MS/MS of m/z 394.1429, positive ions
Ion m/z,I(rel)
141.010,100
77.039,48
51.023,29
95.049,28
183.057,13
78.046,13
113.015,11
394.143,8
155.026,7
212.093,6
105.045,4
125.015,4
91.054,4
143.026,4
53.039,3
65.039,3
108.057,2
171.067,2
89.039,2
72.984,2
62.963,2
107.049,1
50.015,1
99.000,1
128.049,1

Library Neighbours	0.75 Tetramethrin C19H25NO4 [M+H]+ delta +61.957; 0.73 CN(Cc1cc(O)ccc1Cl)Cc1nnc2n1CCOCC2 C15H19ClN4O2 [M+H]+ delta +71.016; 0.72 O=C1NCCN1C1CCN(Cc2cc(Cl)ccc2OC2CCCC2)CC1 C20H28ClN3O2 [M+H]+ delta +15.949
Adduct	[M+H]+
Formula	C21H20ClN5O
Smiles	CC(C)Oc1cc(Cl)ccc1CNc1cc(-c2ccccc2)nc2ncnn12
Instrument	Orbitrap ID-X, MSn scans merged into one pseudo-MS2
Collision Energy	NCE 20/40/45/60 merged
